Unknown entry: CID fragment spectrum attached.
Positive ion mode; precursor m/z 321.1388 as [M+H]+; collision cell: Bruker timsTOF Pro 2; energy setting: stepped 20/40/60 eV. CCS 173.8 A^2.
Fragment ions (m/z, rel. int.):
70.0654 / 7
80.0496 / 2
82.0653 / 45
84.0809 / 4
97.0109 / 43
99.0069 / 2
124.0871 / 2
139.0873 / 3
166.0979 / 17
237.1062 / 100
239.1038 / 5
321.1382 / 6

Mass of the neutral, [M+H]+ basis: 321.1388 - 1.0073 = 320.1315 Da
Exam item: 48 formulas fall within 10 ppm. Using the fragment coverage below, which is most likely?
C12H21FN4O3S -1.0 ppm, 100%
C15H20N4O2S +2.6 ppm, 100%
C12H18F2N4O4 +6.0 ppm, 100%
NOTE: C15H20N4O2S and C12H18F2N4O4 tie on coverage -> reporting C15H20N4O2S (+2.6 ppm, RDBE 8)
Fragment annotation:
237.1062 C12H17N2OS+, loss of C3H4N2O
166.0979 C8H12N3O+, loss of C7H9NOS
97.0109 C5H5S+, loss of C10H16N4O2
82.0653 C5H8N+, loss of C10H13N3O2S
70.0654 C4H8N+, loss of C11H13N3O2S; pyrrolinium (proline/pyrrolidine immonium)
The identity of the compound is Cc1nc(C2CCCN2CC(=O)N(C)Cc2ccsc2)no1, formula C15H20N4O2S.
